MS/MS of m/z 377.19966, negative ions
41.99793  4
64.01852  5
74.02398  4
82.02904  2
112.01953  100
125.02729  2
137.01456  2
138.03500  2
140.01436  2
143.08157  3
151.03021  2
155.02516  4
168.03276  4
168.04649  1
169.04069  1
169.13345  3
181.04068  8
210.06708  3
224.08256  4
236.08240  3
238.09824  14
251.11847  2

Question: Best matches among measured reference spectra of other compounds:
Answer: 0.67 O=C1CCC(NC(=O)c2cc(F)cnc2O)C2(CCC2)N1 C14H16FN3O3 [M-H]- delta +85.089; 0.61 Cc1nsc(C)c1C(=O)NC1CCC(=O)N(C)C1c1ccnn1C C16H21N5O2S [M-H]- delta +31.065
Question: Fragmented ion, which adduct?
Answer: [M-H]-
Question: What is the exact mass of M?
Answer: 378.2067
Question: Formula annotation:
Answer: C19H27FN4O3
Question: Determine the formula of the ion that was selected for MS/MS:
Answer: C19H26FN4O3-
Question: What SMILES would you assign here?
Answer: CC1CCC(NC(=O)CN2CCN(C(=O)c3cc(F)c[nH]c3=O)CC2)CC1
Question: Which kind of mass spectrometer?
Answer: Orbitrap ID-X
Question: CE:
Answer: NCE 60
